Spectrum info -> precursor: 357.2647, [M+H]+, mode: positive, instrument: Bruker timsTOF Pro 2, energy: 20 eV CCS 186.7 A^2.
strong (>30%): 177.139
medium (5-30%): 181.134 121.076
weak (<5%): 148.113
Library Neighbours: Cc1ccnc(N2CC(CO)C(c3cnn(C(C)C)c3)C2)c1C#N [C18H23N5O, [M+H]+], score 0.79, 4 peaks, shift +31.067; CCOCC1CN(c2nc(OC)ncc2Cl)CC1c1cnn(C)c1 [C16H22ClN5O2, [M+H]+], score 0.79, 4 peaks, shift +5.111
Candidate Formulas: C21H32N4O (-0.5 ppm), C19H37N2O2P (-5.2 ppm), C20H37ClN2O (-5.7 ppm), C15H34F2N4O3 (-6.9 ppm), C10H32N10O4 (-9.5 ppm); 16 CHNOPSFCl formulas within 10 ppm
Formula: C21H32N4O
Fragments: 181.134 C10H17N2O+; 177.139 C11H17N2+; 121.076 C7H9N2+
Rdbe: 8
Groups: secondary amine; pyridine; pyrazole
Smiles: Cc1nn(C)c(C)c1C1OCCC1CNC(CC(C)C)c1ccccn1
Name: [3-methyl-1-(pyridin-2-yl)butyl]({[(2S,3R)-2-(1,3,5-trimethyl-1H-pyrazol-4-yl)oxolan-3-yl]methyl})amine
